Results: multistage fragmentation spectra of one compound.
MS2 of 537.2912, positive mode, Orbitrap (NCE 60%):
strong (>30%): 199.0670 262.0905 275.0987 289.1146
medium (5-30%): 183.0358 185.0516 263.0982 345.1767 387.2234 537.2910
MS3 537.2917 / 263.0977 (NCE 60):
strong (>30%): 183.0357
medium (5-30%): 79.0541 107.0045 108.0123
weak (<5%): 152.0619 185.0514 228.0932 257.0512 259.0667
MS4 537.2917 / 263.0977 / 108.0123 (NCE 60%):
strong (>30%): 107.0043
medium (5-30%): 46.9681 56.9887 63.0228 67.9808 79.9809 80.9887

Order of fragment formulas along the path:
C36H42O2P+, minus C18H26O2 gives C18H16P+
{"adduct": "[M]+", "formula": "C36H42O2P+", "smiles": "CC1=C(C)C(=O)C(CCCCCCCCCC[P+](c2ccccc2)(c2ccccc2)c2ccccc2)=CC1=O", "name": "SKQ-1 ion"}
